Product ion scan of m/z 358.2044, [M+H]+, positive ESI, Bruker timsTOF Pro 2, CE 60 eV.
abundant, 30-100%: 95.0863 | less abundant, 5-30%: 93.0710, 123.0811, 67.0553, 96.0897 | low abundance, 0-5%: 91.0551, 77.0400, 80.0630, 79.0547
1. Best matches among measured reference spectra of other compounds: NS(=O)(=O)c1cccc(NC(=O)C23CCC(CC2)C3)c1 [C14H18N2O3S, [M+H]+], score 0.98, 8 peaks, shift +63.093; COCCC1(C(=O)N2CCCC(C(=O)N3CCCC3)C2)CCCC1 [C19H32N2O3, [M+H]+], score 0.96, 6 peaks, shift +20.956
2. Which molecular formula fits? C19H24FN5O
3. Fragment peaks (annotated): 123.0811 C8H11O+; 95.0863 C7H11+; 67.0553 C5H7+
4. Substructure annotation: amide, nitrile
5. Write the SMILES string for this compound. CC1(F)CN(C(=O)C23CCCCC2C3)CCN(c2cnc(C#N)cn2)C1
